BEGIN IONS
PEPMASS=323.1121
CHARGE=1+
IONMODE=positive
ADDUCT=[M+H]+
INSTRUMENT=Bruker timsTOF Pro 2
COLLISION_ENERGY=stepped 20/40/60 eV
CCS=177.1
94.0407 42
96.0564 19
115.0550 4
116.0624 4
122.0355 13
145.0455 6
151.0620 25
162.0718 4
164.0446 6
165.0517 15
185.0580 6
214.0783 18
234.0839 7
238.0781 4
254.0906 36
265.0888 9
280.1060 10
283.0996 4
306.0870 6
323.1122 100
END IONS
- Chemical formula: C15H13F3N4O
- Canonical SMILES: Nc1nccnc1C(=O)NC1CC1c1ccccc1C(F)(F)F
